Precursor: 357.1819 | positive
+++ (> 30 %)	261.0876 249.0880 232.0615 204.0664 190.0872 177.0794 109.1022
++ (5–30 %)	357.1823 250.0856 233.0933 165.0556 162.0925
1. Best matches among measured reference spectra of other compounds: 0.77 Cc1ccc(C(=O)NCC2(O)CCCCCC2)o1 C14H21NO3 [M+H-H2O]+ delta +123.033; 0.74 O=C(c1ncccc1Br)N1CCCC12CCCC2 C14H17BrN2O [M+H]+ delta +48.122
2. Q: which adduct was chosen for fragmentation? [M+H]+
3. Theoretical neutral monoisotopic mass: 356.1736
4. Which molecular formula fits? C20H24N2O4
5. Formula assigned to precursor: C20H25N2O4+
6. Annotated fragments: 261.0876 C13H13N2O4+; 249.0880 C12H13N2O4+; 233.0933 C12H13N2O3+; 232.0615 C12H10NO4+; 204.0664 C11H10NO3+; 190.0872 C11H12NO2+; 177.0794 C10H11NO2+; 109.1022 C8H13+
7. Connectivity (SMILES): COc1ccc(OC)c(-c2cc(C(=O)NCC3(C4CC4)CCC3)no2)c1
8. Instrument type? Bruker timsTOF Pro 2
9. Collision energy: 20 eV
10. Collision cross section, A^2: 191.5
